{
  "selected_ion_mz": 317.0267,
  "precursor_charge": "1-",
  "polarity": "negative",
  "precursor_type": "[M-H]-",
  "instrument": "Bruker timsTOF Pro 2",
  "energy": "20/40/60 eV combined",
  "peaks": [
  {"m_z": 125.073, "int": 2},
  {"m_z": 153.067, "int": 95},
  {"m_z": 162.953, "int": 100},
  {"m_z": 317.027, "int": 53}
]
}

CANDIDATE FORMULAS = C13H13Cl2FN2O2 (+0.5 ppm), C9H14ClF2N2O4P (-2.5 ppm), C10H14Cl2F2N2O3 (-3.1 ppm), C11H8F6O4 (+4.1 ppm), C15H6N6OS (+5.0 ppm); 90 CHNOPSFCl formulas within 10 ppm
FORMULA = C13H13Cl2FN2O2
FRAGMENTS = 162.953 C6H2Cl2F-; 153.067 C7H9N2O2-
SMILES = O=C1CCCC(CNC(=O)c2cc(Cl)c(F)cc2Cl)N1
NAME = 2,5-dichloro-4-fluoro-N-{[(2R)-6-oxopiperidin-2-yl]methyl}benzamide
